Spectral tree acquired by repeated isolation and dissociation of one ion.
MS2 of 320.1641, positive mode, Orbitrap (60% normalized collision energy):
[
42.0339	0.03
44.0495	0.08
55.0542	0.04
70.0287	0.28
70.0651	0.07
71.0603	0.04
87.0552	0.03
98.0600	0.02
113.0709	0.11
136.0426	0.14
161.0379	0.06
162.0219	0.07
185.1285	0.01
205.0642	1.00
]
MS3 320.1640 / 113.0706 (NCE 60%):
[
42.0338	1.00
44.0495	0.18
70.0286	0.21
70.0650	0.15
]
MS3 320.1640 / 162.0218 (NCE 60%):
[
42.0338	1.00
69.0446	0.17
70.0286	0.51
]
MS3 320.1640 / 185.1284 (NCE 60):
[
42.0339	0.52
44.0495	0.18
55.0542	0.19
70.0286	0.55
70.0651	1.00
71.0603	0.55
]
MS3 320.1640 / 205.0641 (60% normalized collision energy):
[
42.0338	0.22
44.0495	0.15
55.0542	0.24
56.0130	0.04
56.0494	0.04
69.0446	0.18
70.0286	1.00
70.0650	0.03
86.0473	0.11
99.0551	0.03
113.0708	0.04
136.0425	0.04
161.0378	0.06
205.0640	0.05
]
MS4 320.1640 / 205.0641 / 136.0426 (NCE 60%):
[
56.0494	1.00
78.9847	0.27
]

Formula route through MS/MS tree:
C13H26N3O4S+, minus C8H17NO3S gives C5H9N2O+
C13H26N3O4S+, minus C8H18N2O gives C5H8NO3S+
C13H26N3O4S+, minus C4H9NO2S gives C9H17N2O2+
C13H26N3O4S+, minus C6H13NO gives C7H13N2O3S+, minus C3H3NO gives C4H10NO2S+
- Ion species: [M+H]+
- Top-ranked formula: C13H25N3O4S
- 2D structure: O=C(NCCN1CCOCC1(C)C)N1CCS(=O)(=O)CC1
